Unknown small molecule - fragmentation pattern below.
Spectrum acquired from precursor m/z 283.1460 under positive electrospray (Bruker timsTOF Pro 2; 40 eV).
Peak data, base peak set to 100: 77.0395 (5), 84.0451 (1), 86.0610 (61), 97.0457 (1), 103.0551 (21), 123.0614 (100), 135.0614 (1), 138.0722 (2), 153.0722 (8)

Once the [M+H]+ adduct is accounted for, M = 283.1460 - 1.0073 = 282.1387 Da.
10 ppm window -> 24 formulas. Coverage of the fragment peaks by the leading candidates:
C11H20F2N2O4 -1.4 ppm, 100%
C14H19FN2O3 +2.7 ppm, 100%
C7H16F2N8O2 +8.1 ppm, 100%
Peak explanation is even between C14H19FN2O3 and C11H20F2N2O4. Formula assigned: C14H19FN2O3 (+2.7 ppm, RDBE 6).
How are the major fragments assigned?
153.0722 C9H10FO+, loss of C5H10N2O2
123.0614 C8H8F+, loss of C6H12N2O3
86.0610 C4H8NO+, loss of C10H12FNO2
Confirmed: COCc1cc(CNC(=O)C2COCCN2)ccc1F (C14H19FN2O3).
